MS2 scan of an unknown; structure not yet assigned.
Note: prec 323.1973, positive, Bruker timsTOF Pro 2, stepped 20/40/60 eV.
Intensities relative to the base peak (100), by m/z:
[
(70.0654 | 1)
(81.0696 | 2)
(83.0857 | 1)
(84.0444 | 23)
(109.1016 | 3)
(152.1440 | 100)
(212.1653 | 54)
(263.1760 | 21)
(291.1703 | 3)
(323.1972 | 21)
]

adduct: [M+H]+
neutral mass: 322.1893
precursor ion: C17H27N2O4+
fragments: 263.1760 C15H23N2O2+, 212.1653 C12H22NO2+, 152.1440 C10H18N+, 84.0444 C4H6NO+
formula: C17H26N2O4
rdbe: 6
groups: ester, amide, lactam, methoxy, pyrrolidine
smiles: COC(=O)C1CC(C2CCCCC2)CN1C(=O)C1CCC(=O)N1
